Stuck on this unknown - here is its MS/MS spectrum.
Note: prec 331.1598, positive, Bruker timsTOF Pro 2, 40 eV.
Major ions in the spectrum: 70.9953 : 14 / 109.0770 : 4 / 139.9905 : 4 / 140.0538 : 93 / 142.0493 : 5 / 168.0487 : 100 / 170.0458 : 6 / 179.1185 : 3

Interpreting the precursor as [M+H]+ gives M = 331.1598 - 1.0073, i.e. 330.1525 Da.
Of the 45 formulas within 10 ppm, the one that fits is C17H22N4OS (+3.3 ppm, RDBE 9).
Annotated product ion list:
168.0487 C8H10NOS+, loss of C9H13N3
140.0538 C7H10NS+, loss of C10H13N3O
109.0770 C6H9N2+, loss of C11H14N2OS
Structure: CCCc1nc(C)c(C(=O)N2CCN(c3ccccn3)CC2)s1 (C17H22N4OS).
